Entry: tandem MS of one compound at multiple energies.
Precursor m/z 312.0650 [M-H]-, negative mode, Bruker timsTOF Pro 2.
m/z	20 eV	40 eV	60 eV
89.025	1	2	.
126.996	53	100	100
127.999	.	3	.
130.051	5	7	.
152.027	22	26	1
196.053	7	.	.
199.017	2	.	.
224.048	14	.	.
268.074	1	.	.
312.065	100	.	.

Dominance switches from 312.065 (C14H15ClNO5-) to 126.996 (C6H4ClO-) across the collision energy range.
1. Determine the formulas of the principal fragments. 224.048 C11H11ClNO2-, 152.027 C8H7ClN-, 126.996 C6H4ClO-
2. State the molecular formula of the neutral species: C14H16ClNO5
3. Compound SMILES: CC(Oc1ccc(Cl)cc1)C(=O)N1CCOC(C(=O)O)C1
